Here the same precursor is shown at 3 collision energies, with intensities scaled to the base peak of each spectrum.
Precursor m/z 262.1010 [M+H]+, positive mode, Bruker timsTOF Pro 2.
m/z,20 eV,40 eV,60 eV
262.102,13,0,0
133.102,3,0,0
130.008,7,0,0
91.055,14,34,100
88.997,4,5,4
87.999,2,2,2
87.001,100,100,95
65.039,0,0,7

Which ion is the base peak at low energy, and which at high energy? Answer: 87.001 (C2H3N2S+) and 91.055 (C7H7+), respectively.
fragments	91.055 C7H7+, 87.001 C2H3N2S+
formula	C13H15N3OS
smiles	CCCC(NC(=O)c1cnns1)c1ccccc1
